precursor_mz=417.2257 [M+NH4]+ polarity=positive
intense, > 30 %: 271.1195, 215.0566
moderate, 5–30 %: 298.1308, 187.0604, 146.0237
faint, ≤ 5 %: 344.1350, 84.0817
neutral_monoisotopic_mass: 399.1907. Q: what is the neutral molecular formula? C20H25N5O4. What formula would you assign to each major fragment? 298.1308 C15H16N5O2+, 271.1195 C14H15N4O2+, 215.0566 C10H7N4O2+, 187.0604 C9H7N4O+, 146.0237 C8H4NO2+. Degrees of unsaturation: 11. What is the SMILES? C1CCCC(C(=O)O)N1C(=O)c1cccc(NC(=O)c2ncn(C(C)(C)C)n2)c1. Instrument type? Bruker timsTOF Pro 2. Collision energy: 40 eV. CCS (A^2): 214.5.
